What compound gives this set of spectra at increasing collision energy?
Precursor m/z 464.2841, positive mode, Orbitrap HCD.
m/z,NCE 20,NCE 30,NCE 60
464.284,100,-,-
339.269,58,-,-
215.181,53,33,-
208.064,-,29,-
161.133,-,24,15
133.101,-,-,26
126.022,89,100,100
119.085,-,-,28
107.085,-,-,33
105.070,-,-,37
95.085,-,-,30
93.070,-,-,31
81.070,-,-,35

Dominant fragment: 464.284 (C26H42NO4S+) at low energy, 126.022 (C2H8NO3S+) at high energy.
ADDUCT	[M+H-2H2O]+
FORMULA	C26H45NO6S
NP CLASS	Terpenoids; Steroids; Cholane steroids
NAME	Taurodeoxycholic acid
SMILES	CC(CCC(=O)NCCS(=O)(=O)O)C1CCC2C3CCC4CC(O)CCC4(C)C3CC(O)C12C
MAIN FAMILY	Hominidae
